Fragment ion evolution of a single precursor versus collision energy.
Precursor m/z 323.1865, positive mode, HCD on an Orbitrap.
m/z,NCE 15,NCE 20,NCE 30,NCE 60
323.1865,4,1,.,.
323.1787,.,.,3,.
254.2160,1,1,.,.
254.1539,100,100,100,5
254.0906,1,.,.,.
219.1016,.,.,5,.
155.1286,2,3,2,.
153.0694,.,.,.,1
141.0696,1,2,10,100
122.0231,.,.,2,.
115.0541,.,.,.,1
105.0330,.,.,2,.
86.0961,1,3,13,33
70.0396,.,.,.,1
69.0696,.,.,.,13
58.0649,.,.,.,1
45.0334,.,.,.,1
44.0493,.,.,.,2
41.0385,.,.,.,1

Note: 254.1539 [C17H20NO+] is the top peak at low CE, replaced by 141.0696 [C11H9+] once the energy is high.
Ionized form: [M+H]+. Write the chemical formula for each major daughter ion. 254.1539 C17H20NO+, 141.0696 C11H9+, 86.0961 C5H12N+, 69.0696 C5H9+. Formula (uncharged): C19H22N4O. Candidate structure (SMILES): CC(C)C(Cn1ccnn1)NC(=O)Cc1cccc2ccccc12.
